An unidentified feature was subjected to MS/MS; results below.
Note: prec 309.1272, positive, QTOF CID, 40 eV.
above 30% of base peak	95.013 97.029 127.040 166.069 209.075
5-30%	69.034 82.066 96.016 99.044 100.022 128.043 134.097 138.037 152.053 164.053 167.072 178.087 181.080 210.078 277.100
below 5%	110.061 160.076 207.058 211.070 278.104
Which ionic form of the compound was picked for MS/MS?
[M+H]+
Give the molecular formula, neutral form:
C15H20N2O3S
Substructure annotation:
ester; amide; methoxy; piperidine; thiazole
Identify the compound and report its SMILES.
COC(=O)C1(C(=O)N2CCC(c3nc(C)cs3)CC2)CC1
